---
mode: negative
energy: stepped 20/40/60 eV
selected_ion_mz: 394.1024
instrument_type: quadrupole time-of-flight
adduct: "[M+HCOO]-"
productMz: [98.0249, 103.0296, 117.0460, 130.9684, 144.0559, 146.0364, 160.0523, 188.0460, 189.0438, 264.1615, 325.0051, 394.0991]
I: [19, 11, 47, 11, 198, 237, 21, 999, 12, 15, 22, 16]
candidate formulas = C17H14F3N3O2 (+1.1 ppm), C12H23ClF2NO4P (+5.9 ppm), C10H19F3N3O5P (+7.9 ppm), C14H18F3N3O2S (-8.6 ppm), C9H15F4N5O5 (+9.4 ppm); 88 CHNOPSFCl formulas within 10 ppm
formula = C17H14F3N3O2
smiles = O=c1c2ccncc2ncn1CC(O)Cc1ccccc1C(F)(F)F
